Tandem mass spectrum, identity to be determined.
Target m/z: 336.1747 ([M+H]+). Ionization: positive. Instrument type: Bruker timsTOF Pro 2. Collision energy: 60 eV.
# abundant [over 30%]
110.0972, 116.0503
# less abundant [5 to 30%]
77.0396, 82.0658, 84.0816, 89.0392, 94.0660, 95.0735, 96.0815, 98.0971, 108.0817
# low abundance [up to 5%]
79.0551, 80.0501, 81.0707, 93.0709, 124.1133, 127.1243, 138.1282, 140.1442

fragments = 116.0503 C8H6N+, 110.0972 C7H12N+, 98.0971 C6H12N+, 96.0815 C6H10N+, 82.0658 C5H8N+
diagnostic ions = 84.0816 = tetrahydropyridinium (piperidine type); 77.0396 = phenyl
formula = C17H25N3O2S
smiles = CCCN1CCC(CNS(=O)(=O)Cc2cccc(C#N)c2)CC1
